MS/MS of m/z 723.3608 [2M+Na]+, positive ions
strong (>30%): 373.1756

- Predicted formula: C19H22N6O
- Peak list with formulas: 373.1756 C19H22N6NaO+
- Instrument: Bruker timsTOF Pro 2
- Energy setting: stepped 20/40/60 eV
- CCS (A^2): 265.9
